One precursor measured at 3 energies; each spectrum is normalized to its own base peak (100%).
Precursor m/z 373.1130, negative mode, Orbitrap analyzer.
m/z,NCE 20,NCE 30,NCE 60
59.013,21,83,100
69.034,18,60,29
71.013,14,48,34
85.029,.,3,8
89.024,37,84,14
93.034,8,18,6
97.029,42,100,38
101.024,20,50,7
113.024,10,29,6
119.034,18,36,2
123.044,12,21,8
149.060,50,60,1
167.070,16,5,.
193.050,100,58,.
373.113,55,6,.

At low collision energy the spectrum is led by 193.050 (C10H9O4-); at high energy, 59.013 (C2H3O2-) takes over.
- What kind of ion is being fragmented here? [M-H]-
- what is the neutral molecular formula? C16H22O10
- Molecule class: Organic oxygen compounds > Organooxygen compounds
- What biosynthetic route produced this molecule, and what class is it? Terpenoids / Monoterpenoids
- 2D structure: O1C(CO)C(O)C(O)C(O)C1OC1OC=C2C(=O)OC(O)CC2C1C=C
- Name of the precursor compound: Secologanic acid
- Anyone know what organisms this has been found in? Sinoadina racemosa
